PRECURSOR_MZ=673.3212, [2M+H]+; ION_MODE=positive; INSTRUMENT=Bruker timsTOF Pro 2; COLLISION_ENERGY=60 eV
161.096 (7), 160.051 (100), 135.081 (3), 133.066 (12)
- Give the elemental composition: C19H20N4O2
- Annotation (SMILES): CCOc1ccc(C2CC2NC(=O)c2c(C)nn3cccnc23)cc1
